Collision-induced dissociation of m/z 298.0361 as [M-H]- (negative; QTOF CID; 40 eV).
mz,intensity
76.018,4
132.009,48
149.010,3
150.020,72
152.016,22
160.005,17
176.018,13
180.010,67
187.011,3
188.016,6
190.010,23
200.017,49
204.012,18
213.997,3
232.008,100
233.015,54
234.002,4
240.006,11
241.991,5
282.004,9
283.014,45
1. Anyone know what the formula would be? C13H11F2NO3S
2. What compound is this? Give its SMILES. COc1ccc(NC(=O)c2ccsc2)cc1OC(F)F
